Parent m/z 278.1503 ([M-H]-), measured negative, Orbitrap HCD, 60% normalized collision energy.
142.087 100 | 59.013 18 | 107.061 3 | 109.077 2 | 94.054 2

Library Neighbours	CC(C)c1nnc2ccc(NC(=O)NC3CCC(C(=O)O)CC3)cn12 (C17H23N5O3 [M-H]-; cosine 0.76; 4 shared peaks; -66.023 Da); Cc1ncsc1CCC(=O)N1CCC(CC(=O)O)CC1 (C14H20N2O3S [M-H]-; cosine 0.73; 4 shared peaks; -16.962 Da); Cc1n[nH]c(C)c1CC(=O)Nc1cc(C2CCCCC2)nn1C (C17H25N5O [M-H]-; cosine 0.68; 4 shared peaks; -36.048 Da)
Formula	C14H21N3O3
Fragments	142.087 C7H12NO2-; 107.061 C6H7N2-; 59.013 C2H3O2-
Smiles	c1(CC(=O)N2CCCCC2CC(=O)O)c(C)n[nH]c1C
Name	2-{1-[2-(3,5-dimethyl-1H-pyrazol-4-yl)acetyl]piperidin-2-yl}acetic acid
